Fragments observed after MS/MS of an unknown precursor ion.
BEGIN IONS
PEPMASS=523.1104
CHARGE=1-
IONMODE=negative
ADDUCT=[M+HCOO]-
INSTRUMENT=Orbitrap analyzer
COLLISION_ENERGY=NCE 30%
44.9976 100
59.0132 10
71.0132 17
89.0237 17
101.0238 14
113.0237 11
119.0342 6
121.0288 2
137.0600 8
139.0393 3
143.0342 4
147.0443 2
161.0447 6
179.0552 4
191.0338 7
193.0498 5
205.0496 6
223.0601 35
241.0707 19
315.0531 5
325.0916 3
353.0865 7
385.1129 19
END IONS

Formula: C19H26O12S
Groups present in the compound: ester, alcohol, methoxy, thioether, glycoside
Exam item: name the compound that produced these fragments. Paederosidic acid methyl ester
Best-matching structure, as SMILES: COC(=O)C1=COC(OC2OC(CO)C(O)C(O)C2O)C2C(COC(=O)SC)=CC(O)C12
Reported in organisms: Paederia scandens, Paederia foetida, Saprosma scortechinii
